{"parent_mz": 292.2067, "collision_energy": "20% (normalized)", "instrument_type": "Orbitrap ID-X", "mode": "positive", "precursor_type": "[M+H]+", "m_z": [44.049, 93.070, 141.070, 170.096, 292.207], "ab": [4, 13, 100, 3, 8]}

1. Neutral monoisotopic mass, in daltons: 291.1987
2. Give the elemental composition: C21H25N
3. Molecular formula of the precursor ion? C21H26N+
4. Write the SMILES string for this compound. CN(CC=CC#CC(C)(C)C)Cc1cccc2ccccc12
5. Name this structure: terbinafine
